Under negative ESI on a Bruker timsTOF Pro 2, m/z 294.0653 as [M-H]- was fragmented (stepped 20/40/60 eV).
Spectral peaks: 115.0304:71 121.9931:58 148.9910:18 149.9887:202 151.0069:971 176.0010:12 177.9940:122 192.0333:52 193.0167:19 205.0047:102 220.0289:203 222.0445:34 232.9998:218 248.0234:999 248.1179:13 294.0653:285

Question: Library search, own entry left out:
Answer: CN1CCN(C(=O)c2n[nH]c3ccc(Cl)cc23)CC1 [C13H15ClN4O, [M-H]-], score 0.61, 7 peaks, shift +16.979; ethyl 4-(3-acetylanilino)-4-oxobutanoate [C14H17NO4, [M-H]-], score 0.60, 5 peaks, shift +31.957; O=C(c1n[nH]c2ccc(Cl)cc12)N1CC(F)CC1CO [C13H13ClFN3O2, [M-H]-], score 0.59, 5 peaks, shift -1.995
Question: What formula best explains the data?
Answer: C13H14ClN3O3
Question: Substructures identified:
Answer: ester, amide, benzene ring, pyrazole, aryl chloride
Question: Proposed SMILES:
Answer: CCOC(=O)CN(C)C(=O)c1n[nH]c2ccc(Cl)cc12
